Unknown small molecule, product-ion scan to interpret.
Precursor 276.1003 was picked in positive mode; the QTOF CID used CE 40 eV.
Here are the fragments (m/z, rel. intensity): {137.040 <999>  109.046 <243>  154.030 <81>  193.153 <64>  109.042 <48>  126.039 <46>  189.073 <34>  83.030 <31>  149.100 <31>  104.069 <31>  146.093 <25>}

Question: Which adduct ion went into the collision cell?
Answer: [M+Na]+
Question: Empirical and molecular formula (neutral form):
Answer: C13H16FNO3
Question: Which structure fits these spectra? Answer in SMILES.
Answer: CCN(CCC(=O)O)C(=O)c1cc(F)ccc1C
